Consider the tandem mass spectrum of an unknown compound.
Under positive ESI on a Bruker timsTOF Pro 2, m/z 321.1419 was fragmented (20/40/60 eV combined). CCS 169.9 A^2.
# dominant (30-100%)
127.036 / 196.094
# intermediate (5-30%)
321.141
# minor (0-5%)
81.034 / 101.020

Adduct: [M+H]+
Formula: C17H18F2N2O2
Smiles: O=C(NCc1ccco1)C1CCCN1Cc1cccc(F)c1F
Name: 1-[(2,3-difluorophenyl)methyl]-N-[(furan-2-yl)methyl]pyrrolidine-2-carboxamide
